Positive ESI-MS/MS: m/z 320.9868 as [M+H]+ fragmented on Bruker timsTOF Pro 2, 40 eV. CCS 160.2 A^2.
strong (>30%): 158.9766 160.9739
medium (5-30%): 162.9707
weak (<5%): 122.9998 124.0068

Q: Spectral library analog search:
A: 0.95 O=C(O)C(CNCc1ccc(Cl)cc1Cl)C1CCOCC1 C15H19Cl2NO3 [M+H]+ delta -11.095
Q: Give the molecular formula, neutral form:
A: C11H10Cl2N2O3S
Q: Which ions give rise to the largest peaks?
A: 158.9766 C7H5Cl2+, 122.9998 C7H4Cl+
Q: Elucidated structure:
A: Cc1noc(CS(=O)(=O)Cc2ccc(Cl)cc2Cl)n1
Q: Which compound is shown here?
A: 5-{[(2,4-dichlorophenyl)methanesulfonyl]methyl}-3-methyl-1,2,4-oxadiazole
